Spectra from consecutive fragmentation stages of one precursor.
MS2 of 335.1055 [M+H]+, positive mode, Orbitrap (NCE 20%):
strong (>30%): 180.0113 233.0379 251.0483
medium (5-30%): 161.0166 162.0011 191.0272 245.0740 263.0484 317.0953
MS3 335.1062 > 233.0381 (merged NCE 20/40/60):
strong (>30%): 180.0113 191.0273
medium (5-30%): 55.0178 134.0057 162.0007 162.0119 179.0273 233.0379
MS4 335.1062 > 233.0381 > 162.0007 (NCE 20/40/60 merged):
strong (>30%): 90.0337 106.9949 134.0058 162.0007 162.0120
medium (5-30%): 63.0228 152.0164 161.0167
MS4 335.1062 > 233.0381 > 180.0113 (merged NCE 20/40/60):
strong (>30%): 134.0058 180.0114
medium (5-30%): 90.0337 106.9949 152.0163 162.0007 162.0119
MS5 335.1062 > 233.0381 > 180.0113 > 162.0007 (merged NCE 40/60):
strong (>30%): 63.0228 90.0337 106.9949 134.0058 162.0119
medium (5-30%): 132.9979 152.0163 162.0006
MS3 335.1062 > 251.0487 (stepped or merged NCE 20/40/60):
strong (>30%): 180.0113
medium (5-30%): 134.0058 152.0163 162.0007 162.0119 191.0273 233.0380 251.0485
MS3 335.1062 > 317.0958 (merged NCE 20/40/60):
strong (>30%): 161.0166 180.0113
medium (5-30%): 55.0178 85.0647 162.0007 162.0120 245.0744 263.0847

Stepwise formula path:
C16H19N2O4S+ -(C5H10O2)-> C11H9N2O2S+ -(C3H5NO)-> C8H4NOS+
C16H19N2O4S+ -(C5H10O2)-> C11H9N2O2S+ -(C3H3N)-> C8H6NO2S+ -(H2O)-> C8H4NOS+
C16H19N2O4S+ -(C5H8O)-> C11H11N2O3S+
C16H19N2O4S+ -(H2O)-> C16H17N2O3S+
What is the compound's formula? C16H18N2O4S
Deduced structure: s1cnc2c(C(=O)N(CCC(=O)O)C3CCOCC3)cccc12
Exam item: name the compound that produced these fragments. 3-[1-(1,3-benzothiazol-4-yl)-N-(oxan-4-yl)formamido]propanoic acid
